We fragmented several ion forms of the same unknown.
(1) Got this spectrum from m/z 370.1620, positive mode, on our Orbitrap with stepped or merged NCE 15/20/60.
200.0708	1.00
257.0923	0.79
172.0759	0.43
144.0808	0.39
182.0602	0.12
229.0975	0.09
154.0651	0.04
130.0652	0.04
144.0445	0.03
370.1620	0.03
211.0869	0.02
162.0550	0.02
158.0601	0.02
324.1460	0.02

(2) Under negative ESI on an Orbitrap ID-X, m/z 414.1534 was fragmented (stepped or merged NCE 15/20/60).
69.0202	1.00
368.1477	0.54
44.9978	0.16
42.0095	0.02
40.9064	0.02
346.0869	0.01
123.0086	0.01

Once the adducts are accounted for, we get 369.1547 from 370.1620 as [M+H]+; 369.1552 from 414.1534 as [M+HCOO]-.
Formula	C17H19N7O3
Fragments	from the [M+HCOO]- precursor, 368.1477 C17H18N7O3-, 69.0202 CHN4-
Smiles	CC12CCC(=O)N1c1ccccc1C(=O)N2CC(=O)NCCn1ncnn1
